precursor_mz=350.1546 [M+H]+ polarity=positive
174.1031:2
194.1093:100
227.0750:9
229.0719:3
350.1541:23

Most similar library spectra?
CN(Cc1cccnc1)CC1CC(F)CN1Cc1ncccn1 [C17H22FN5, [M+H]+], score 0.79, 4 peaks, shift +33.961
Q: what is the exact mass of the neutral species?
349.1470
Anyone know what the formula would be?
C17H21ClFN5
Elucidated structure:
CN(Cc1ccc(Cl)cn1)CC1CC(F)CN1Cc1ncccn1
Instrument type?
Bruker timsTOF Pro 2
Which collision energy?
20 eV
CCS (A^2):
174.2
